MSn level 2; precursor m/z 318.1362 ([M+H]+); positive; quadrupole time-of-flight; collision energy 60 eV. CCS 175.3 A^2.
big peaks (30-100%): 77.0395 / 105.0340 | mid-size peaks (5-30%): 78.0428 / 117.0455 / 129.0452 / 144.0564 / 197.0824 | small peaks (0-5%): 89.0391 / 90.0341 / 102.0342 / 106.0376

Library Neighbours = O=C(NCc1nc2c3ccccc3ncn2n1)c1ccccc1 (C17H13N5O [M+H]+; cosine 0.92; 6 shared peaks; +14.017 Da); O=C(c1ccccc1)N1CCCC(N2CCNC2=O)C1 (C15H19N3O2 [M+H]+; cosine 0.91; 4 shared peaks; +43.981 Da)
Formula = C18H15N5O
Fragments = 197.0824 C11H9N4+, 105.0340 C7H5O+, 77.0395 C6H5+
Diagnostic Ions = 105.0340 = benzoyl; 77.0395 = phenyl
Rdbe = 14
Groups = amide; benzene ring; pyrimidine
Name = N-(1-{[1,2,4]triazolo[1,5-c]quinazolin-2-yl}ethyl)benzamide
Smiles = CC(NC(=O)c1ccccc1)c1nc2c3ccccc3ncn2n1
